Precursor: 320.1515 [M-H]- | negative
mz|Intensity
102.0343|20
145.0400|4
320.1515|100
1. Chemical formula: C18H19N5O
2. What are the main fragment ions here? 145.0400 C8H5N2O-, 102.0343 C7H4N-
3. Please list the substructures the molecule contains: amide; nitrile; benzene ring; piperidine; pyrimidine
4. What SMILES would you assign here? N1(c2ncccn2)CCC(CNC(=O)c2ccc(C#N)cc2)CC1
5. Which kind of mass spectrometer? Orbitrap ID-X
6. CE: 20% (normalized)
